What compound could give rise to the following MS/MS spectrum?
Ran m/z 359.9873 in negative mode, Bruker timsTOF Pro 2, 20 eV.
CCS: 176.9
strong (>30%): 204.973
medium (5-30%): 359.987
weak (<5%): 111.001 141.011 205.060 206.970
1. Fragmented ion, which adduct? [M-H]-
2. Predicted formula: C14H13Cl2NO4S
3. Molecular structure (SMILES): COc1ccc(S(=O)(=O)Nc2cc(Cl)cc(C)c2O)cc1Cl
